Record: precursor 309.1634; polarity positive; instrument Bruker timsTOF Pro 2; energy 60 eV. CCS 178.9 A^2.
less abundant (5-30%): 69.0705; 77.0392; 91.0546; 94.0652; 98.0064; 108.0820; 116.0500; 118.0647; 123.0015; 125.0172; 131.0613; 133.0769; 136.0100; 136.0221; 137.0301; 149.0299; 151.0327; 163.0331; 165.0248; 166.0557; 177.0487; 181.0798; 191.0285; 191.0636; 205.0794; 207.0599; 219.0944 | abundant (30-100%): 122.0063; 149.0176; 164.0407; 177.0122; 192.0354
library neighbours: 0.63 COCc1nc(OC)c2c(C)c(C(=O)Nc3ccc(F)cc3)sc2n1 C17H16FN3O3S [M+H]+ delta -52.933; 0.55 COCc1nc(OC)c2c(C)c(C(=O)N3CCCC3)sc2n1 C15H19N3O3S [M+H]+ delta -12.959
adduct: [M+H]+
neutral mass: 308.1558
formula: C16H24N2O2S
fragments: 177.0122 C8H5N2OS+, 164.0407 C8H8N2S+, 149.0176 C7H5N2S+
smiles: CCC(C)C(OC)C(=O)Nc1cc(C(C)(C)C)sc1C#N
